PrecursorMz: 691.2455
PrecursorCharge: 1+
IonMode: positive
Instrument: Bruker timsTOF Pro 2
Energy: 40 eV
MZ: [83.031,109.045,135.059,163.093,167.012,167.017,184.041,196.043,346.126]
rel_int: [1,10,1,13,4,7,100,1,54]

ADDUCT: [2M+H]+
FORMULA: C19H17F2NO3
SMILES: C1CCC1(Cc1cccc(F)c1)NC(=O)c1ccc(C(=O)O)cc1F
